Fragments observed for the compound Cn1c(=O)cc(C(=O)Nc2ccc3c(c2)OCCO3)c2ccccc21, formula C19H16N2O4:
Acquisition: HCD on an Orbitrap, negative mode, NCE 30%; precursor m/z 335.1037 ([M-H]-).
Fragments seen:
144.0452(29%) (C9H6NO-)|158.0607(100%) (C10H8NO-)|160.0402(18%) (C9H6NO2-)|307.0713(60%) (C17H11N2O4-)|335.1031(38%) (C19H15N2O4-)
